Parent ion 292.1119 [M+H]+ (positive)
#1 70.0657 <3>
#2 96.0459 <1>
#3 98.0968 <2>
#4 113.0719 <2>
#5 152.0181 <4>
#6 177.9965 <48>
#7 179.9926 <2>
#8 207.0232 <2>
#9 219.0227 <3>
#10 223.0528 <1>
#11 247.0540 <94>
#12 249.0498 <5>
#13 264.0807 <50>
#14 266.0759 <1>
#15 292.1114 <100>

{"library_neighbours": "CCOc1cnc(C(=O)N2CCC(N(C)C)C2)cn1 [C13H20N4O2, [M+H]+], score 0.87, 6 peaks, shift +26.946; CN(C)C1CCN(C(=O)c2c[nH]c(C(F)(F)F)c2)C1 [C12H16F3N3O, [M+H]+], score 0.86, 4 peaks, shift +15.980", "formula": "C14H17N3O2S", "precursor_ion": "C14H18N3O2S+", "groups": "amide; phenol; tertiary amine; benzene ring; pyrrolidine; thiazole", "smiles": "CN(C)C1CCN(C(=O)c2nc3ccc(O)cc3s2)C1", "instrument": "Bruker timsTOF Pro 2", "collision_energy": "20 eV", "ccs": "166.1"}
